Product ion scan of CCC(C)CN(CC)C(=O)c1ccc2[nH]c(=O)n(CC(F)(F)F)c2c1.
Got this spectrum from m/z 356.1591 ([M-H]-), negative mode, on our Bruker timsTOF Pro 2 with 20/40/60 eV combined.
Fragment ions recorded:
    127.030; 0.22
    194.031; 0.02
    200.083; 0.04
    210.067; 0.02
    258.163; 0.13
    268.147; 0.05
    288.153; 0.66
    316.147; 0.05
    336.153; 1.00
    356.159; 0.59
